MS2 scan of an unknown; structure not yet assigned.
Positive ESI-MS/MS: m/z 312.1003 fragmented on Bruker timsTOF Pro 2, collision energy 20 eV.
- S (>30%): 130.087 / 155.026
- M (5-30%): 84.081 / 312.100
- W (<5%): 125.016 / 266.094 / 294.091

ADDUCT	[M+H]+
FORMULA	C15H18ClNO4
SMILES	COc1ccc(Cl)cc1CC(=O)N1CCCCC1C(=O)O
